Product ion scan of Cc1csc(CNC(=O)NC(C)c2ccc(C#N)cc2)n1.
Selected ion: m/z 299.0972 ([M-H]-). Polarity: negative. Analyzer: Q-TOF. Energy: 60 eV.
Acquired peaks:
{"peaks": [[98.0041, 0.03], [98.0089, 0.17, "C4H4NS-"], [102.0356, 1.00, "C7H4N-"], [128.0509, 0.05, "C9H6N-"]]}
CCS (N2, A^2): 175.6
